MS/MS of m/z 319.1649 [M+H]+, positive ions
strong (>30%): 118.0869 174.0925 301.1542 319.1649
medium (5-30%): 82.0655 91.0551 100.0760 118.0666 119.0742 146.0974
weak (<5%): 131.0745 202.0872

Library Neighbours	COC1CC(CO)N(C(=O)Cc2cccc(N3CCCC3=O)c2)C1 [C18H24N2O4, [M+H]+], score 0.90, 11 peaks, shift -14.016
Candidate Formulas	C17H22N2O4 (-1.0 ppm), C8H21F3N8S (+4.5 ppm), C16H25F2O2P (+5.0 ppm); 35 CHNOPSFCl formulas within 10 ppm
Formula	C17H22N2O4
Neutral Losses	H2O (water) to 301.1542
Diagnostic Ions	91.0551 = benzyl/tropylium
Smiles	OCC1CC(O)CN1C(=O)Cc1cccc(N2CCCC2=O)c1
Name	1-(3-{2-[(2S,4R)-4-hydroxy-2-(hydroxymethyl)pyrrolidin-1-yl]-2-oxoethyl}phenyl)pyrrolidin-2-one
Instrument	Bruker timsTOF Pro 2
Collision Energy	stepped 20/40/60 eV
Ccs	170.7
